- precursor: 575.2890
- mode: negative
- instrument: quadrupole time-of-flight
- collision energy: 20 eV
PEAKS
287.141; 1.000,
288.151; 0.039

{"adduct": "[2M-H]-", "formula": "C16H20N2O3", "fragments": "287.141 C16H19N2O3-"}
